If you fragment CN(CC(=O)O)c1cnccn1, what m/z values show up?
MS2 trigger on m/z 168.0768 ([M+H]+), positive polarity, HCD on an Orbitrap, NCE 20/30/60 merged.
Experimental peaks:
strong (>30%): 168.077 95.060 81.044 124.087
medium (5-30%): 54.034 109.063 80.037 122.071 108.055 83.060 44.049 42.034 68.049 82.052 94.052
weak (<5%): 56.049 97.039 52.018 123.079
